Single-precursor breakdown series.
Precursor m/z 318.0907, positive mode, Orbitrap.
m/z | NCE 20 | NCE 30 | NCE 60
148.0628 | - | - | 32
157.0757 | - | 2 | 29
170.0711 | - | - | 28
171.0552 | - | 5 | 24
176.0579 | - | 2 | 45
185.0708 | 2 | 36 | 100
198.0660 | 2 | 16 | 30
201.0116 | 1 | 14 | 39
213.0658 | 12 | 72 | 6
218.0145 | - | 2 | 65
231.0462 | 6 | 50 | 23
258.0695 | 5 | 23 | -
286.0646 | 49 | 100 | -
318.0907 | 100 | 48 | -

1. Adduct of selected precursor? [M+H]+
2. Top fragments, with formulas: 286.0646 C14H12N3O2S+; 258.0695 C13H12N3OS+; 201.0116 C10H5N2OS+; 198.0660 C11H8N3O+; 170.0711 C10H8N3+
3. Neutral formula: C15H15N3O3S
4. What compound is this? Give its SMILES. COC(=O)C(C)Sc1nc2c([nH]c3ccccc32)c(=O)n1C
